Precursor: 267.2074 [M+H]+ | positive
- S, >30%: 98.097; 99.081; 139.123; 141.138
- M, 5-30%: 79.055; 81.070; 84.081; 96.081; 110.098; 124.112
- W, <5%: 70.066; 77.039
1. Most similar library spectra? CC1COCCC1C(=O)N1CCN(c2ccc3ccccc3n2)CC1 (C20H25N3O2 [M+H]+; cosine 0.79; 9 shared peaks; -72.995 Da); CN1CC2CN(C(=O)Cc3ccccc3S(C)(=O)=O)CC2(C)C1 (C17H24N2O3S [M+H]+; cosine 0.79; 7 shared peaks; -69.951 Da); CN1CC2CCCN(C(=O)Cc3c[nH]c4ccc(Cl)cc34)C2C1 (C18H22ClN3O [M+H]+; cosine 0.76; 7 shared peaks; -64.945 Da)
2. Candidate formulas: C8H26N8S (0.0 ppm), C15H26N2O2 (+2.6 ppm), C10H27ClN6 (+5.8 ppm), C8H23FN8O (+8.4 ppm); 5 CHNOPSFCl formulas within 10 ppm
3. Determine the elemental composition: C15H26N2O2
4. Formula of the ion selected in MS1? C15H27N2O2+
5. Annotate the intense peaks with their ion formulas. 141.138 C8H17N2+; 139.123 C8H15N2+; 99.081 C6H11O+; 98.097 C6H12N+; 81.070 C6H9+
6. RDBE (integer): 4
7. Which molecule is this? 2-(2-methyloxane-2-carbonyl)-octahydro-1H-pyrido[1,2-a]pyrazine
8. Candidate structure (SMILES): CC1(C(=O)N2CCN3CCCCC3C2)CCCCO1
9. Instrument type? Bruker timsTOF Pro 2
10. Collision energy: 60 eV
11. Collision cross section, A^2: 165.3
